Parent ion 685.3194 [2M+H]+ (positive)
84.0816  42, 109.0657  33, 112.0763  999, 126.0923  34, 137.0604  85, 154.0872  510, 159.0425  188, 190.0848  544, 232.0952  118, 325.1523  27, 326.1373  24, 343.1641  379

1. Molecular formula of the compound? C17H21F3N2O2
2. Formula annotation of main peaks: 126.0923 C7H12NO+; 112.0763 C6H10NO+; 84.0816 C5H10N+
3. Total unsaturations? 7
4. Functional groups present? amide, lactam, benzene ring, trifluoromethyl
5. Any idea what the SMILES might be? c1ccc(C(N(C)C(=O)CC2CCCCC(=O)N2)C(F)(F)F)cc1
6. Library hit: N-methyl-2-(7-oxoazepan-2-yl)-N-(2,2,2-trifluoro-1-phenylethyl)acetamide
7. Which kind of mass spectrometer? Bruker timsTOF Pro 2
8. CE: 60 eV
9. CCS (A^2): 245.9
